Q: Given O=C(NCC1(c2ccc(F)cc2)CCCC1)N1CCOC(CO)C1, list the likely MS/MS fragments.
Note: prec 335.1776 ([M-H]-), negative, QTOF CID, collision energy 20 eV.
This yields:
    m/z 86.0603 I 365 (C4H8NO-)
    m/z 116.0722 I 1000 (C5H10NO2-)
    m/z 237.1127 I 75
    m/z 335.1764 I 900 (C18H24FN2O3-)
CCS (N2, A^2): 180.1
